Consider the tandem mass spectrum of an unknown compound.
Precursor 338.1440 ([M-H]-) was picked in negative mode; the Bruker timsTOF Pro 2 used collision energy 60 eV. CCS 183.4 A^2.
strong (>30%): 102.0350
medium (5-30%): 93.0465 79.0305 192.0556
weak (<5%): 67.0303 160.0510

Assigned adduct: [M-H]-. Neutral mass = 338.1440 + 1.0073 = 339.1513 Da.
41 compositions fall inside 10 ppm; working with C18H18FN5O (+5.1 ppm; RDBE 12).
Interpreting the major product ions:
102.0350 C7H4N-, loss of C11H13FN4O
79.0305 C4H3N2-, loss of C14H14FN3O
Putative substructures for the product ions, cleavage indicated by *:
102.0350 *c1cccc(C#N)c1
79.0305 *c1cncnc1
The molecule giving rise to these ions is C1(CNC(=O)c2cccc(C#N)c2)CC(F)CN1Cc1cncnc1 (C18H18FN5O).
